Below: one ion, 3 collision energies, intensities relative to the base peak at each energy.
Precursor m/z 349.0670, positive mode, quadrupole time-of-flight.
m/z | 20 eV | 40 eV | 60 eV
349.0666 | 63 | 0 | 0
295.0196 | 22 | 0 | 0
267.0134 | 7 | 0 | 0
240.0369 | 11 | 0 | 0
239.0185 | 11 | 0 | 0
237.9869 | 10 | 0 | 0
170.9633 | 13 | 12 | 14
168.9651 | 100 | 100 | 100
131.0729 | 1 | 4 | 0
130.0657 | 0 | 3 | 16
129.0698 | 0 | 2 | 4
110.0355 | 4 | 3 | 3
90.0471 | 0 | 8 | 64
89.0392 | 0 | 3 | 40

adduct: [M+H]+
fragments: 295.0196 C11H12BrN4O+; 240.0369 C11H15BrN+; 168.9651 C7H6Br+; 90.0471 C7H6+; 89.0392 C7H5+
formula: C15H17BrN4O
smiles: Cc1n[nH]nc1C(=O)N(Cc1cccc(Br)c1)CC1CC1
